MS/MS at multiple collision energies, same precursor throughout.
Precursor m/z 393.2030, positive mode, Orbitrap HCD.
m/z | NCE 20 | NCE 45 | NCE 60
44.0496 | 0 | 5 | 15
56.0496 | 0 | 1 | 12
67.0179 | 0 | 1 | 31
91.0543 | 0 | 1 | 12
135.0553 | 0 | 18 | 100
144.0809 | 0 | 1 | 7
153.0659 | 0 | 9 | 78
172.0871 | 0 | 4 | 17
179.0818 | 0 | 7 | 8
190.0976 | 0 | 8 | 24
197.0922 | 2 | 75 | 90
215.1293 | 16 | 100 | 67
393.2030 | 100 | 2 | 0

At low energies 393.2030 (C21H25N6O2+) dominates the spectrum; 135.0553 (C7H7N2O+) does so at high energies.
Q: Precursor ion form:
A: [M+H]+
Q: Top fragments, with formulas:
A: 215.1293 C12H15N4+, 190.0976 C10H12N3O+, 172.0871 C10H10N3+, 153.0659 C7H9N2O2+, 135.0553 C7H7N2O+, 91.0543 C7H7+, 67.0179 C4H3O+, 56.0496 C3H6N+
Q: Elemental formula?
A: C21H24N6O2
Q: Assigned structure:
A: CC1Cc2c(C(=O)N3CCn4c(Cc5ccccc5)nnc4C3)n[nH]c2C(C)O1
